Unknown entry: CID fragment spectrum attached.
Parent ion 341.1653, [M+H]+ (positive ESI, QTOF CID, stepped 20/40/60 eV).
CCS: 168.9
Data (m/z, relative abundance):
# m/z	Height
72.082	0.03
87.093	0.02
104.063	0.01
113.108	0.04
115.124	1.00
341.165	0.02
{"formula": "C15H24N4O3S", "groups": "tertiary amine; sulfonamide; urea; benzene ring; piperazine", "smiles": "CCN1CCN(C(=O)NCc2ccc(CS(N)(=O)=O)cc2)CC1"}
